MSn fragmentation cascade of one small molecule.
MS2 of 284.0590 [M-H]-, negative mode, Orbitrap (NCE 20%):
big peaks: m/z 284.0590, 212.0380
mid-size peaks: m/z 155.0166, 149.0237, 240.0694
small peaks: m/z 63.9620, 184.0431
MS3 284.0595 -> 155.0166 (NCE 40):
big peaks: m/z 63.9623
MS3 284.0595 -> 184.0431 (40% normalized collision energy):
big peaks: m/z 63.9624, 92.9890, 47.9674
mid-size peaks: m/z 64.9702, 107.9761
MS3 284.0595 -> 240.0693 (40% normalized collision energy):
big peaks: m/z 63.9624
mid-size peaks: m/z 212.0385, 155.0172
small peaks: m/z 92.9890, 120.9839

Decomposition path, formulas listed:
C12H14NO5S- -(C5H7NO3)-> C7H7O2S-
C12H14NO5S- -(C4H4O3)-> C8H10NO2S-
C12H14NO5S- -(CO2)-> C11H14NO3S-
Formula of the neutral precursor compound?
C12H15NO5S
What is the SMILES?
c1ccc(C(=O)O)cc1CS(=O)(=O)N1CCC(O)C1
